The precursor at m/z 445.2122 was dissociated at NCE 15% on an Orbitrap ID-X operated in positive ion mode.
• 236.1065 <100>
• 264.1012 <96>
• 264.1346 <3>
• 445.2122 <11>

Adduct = [M+H]+
Candidate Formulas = C27H28N2O4 (0.0 ppm), C28H29FN2S (+3.1 ppm), C15H31F3N8S2 (-3.6 ppm), C18H35Cl2FN4O3 (-4.7 ppm); 81 CHNOPSFCl formulas within 5 ppm
Formula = C27H28N2O4
Fragments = 264.1012 C17H14NO2+, 236.1065 C16H14NO+
Class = Organic acids and derivatives / Carboxylic acids and derivatives
Smiles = COc1ccc(CCNC(=O)C(Cc2ccccc2)N2Cc3ccccc3C2=O)cc1OC
